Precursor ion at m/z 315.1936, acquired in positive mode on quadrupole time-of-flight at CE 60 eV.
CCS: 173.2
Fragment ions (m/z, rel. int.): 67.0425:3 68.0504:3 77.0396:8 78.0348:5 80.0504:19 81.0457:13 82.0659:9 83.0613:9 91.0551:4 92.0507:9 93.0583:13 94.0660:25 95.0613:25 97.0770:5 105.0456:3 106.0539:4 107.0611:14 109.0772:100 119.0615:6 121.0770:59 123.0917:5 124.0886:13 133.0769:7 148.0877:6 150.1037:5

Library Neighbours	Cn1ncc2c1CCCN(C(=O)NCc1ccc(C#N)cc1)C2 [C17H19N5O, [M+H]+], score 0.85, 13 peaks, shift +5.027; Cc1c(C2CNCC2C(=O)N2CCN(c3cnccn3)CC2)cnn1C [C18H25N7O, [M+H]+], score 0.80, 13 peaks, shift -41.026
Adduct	[M+H]+
Formula	C16H22N6O
Precursor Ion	C16H23N6O+
Rdbe	9
Smiles	c1ncc(C2CN(C(=O)Cn3cc(C4CC4)cn3)CC2N)n1C
